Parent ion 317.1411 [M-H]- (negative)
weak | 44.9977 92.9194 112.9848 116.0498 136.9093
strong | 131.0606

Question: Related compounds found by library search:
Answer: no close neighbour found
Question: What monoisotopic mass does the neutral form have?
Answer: 318.1481
Question: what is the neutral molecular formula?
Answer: C19H18N4O
Question: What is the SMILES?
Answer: O=C(NCCn1ccc2ccccc21)Nc1c[nH]c2ccccc12
Question: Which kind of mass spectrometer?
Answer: Orbitrap ID-X
Question: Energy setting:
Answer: NCE 45%
